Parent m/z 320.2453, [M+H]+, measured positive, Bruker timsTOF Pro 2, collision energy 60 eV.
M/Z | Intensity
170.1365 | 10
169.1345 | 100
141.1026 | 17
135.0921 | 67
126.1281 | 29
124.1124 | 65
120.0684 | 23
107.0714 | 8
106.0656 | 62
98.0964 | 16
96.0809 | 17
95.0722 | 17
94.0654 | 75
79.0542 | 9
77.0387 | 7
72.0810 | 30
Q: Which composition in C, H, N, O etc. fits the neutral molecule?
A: C17H29N5O
Q: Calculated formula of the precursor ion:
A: C17H30N5O+
Q: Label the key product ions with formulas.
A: 169.1345 C9H17N2O+, 135.0921 C8H11N2+, 94.0654 C6H8N+
Q: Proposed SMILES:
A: CCN1CCCC(CNC(=O)NCc2cccc(N(C)C)n2)C1
Q: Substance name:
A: 1-{[6-(dimethylamino)pyridin-2-yl]methyl}-3-[(1-ethylpiperidin-3-yl)methyl]urea
